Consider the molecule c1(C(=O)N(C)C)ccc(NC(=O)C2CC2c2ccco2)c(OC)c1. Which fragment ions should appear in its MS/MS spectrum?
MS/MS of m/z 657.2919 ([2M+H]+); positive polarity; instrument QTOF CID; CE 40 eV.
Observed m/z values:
strong (>30%): 329.1495
medium (5-30%): 195.1135 135.0431
weak (<5%): 165.0461 284.0956
